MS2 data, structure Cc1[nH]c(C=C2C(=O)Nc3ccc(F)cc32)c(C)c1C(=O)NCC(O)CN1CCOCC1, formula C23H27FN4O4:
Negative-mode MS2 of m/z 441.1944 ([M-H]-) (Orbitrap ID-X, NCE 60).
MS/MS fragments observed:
LARGE, above 30% of base peak: [255.0929]
MEDIUM, 5-30%: [41.9982 280.0883 92.0502 177.0553 149.0279 294.1039]
SMALL, below 5%: [227.0983 192.0788 150.0359 240.0699 162.0346 94.0659 212.0753 134.0608 296.0836]
